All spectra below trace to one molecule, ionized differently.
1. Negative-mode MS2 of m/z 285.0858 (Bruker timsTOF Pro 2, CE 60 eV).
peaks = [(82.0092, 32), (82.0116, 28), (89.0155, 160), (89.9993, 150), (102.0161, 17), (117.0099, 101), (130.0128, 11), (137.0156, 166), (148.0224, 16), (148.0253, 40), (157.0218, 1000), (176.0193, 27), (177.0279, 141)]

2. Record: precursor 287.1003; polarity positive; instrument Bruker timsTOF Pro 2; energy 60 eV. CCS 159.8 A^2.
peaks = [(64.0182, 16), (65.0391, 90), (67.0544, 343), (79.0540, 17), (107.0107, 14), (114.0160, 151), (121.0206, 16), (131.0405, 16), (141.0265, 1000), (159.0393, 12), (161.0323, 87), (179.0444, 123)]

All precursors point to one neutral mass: 286.0931 from 285.0858 as [M-H]-; 286.0930 from 287.1003 as [M+H]+.
Top-ranked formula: C13H13F3N2O2. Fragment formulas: from the [M+H]+ precursor, 179.0444 C6H6F3N2O+; 161.0323 C6H4F3N2+; 67.0544 C5H7+; 65.0391 C5H5+. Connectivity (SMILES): O=C(CC1C=CCC1)Nc1cc(C(F)(F)F)c[nH]c1=O.
